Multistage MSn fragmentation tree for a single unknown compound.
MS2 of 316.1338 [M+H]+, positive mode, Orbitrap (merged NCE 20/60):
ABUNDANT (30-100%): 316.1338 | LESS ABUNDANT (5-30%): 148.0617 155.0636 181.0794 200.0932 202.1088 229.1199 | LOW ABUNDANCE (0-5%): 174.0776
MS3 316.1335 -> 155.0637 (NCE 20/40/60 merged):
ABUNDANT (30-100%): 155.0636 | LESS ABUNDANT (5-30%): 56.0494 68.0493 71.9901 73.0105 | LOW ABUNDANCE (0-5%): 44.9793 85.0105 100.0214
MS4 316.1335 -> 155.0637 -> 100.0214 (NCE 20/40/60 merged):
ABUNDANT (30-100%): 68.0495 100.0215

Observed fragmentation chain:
C14H18N7S+ -(C7H7N5)-> C7H11N2S+ -(C3H5N)-> C4H6NS+
FORMULA: C14H17N7S
SMILES: CCc1nnc(C2CCN(c3ncnc4nc[nH]c34)CC2)s1
NAME: 6-[4-(5-ethyl-1,3,4-thiadiazol-2-yl)piperidin-1-yl]-9H-purine
